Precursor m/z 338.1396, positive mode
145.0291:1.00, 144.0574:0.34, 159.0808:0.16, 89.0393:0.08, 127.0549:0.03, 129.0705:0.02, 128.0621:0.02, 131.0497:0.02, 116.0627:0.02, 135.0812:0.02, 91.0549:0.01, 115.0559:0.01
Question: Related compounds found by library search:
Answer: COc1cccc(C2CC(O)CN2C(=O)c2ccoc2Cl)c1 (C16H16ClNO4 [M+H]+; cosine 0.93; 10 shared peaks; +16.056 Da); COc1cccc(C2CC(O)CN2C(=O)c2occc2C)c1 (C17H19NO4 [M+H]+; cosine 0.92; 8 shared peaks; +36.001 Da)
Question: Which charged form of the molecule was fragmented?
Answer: [M+H]+
Question: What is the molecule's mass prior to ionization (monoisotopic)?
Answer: 337.1314
Question: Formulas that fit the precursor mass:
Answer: C9H22ClF2N5O4 (-1.5 ppm), C20H19NO4 (+2.7 ppm), C12H23N3O6S (+4.6 ppm), C15H28ClNOS2 (+6.6 ppm); 56 CHNOPSFCl formulas within 10 ppm
Question: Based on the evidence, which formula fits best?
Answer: C20H19NO4
Question: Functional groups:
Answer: amide; alcohol; methoxy; benzene ring; pyrrolidine; furan
Question: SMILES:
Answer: COc1cccc(C2CC(O)CN2C(=O)c2cc3ccccc3o2)c1
Question: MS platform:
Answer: Bruker timsTOF Pro 2
Question: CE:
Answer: 40 eV
Question: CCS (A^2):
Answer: 181.9
